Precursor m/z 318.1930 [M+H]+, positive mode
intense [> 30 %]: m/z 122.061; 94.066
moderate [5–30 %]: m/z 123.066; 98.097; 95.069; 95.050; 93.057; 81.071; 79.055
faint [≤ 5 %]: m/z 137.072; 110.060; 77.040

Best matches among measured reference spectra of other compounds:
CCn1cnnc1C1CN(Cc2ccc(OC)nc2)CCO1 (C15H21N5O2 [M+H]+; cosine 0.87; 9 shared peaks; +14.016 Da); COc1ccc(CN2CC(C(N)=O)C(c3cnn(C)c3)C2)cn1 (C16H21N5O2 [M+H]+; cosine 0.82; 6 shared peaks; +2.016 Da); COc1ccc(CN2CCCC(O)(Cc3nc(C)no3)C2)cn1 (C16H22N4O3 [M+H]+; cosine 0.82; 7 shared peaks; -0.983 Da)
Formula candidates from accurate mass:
C11H26F3N5S (-1.2 ppm), C16H23N5O2 (+1.7 ppm), C11H24ClN9 (+4.4 ppm), C15H27NO6 (+5.9 ppm), C11H21F2N9 (-9.7 ppm); 15 CHNOPSFCl formulas within 10 ppm
From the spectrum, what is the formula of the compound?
C16H23N5O2
Main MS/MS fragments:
122.061 C7H8NO+; 98.097 C6H12N+; 94.066 C6H8N+; 81.071 C6H9+; 79.055 C6H7+
Translate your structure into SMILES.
Cc1ccc(O)c(CNC2CCCCC2n2cc(CO)nn2)n1
Instrument:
Bruker timsTOF Pro 2
CE:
60 eV
CCS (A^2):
171.8
